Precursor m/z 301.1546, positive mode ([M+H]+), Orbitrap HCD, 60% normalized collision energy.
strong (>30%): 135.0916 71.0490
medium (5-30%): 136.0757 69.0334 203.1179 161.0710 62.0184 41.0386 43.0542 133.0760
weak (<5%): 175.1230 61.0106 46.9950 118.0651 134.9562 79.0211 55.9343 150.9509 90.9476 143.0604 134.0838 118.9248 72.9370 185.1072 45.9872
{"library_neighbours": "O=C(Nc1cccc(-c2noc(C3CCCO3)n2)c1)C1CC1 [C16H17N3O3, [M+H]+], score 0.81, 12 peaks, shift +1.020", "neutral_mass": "300.1474", "formula": "C17H20N2O3", "precursor_ion": "C17H21N2O3+", "smiles": "O=C(Nc1ccc2c(c1)N(C(=O)C1CCCO1)CC2)C1CC1"}
